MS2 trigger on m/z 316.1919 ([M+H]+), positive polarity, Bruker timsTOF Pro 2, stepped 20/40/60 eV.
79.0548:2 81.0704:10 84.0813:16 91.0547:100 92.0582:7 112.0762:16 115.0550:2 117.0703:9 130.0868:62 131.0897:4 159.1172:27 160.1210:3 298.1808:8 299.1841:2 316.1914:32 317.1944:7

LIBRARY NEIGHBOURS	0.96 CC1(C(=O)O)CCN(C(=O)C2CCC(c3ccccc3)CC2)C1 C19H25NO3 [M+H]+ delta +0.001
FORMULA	C19H25NO3
SMILES	O=C(O)C1CCCN(C(=O)C2CCC(c3ccccc3)CC2)C1
